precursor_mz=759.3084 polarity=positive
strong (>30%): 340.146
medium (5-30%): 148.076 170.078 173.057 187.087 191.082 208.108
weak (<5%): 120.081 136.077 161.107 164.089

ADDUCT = [2M+H]+
FORMULA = C19H20F3N3O2
FRAGMENTS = 340.146 C19H19FN3O2+, 187.087 C11H11N2O+, 173.057 C9H8F3+
SMILES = CNC(=O)c1ccc(CNC(=O)NC(C)c2ccc(C(F)(F)F)cc2)cc1
NAME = N-methyl-4-[({[(1R)-1-[4-(trifluoromethyl)phenyl]ethyl]carbamoyl}amino)methyl]benzamide
INSTRUMENT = Bruker timsTOF Pro 2
COLLISION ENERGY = 60 eV
CCS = 247.9
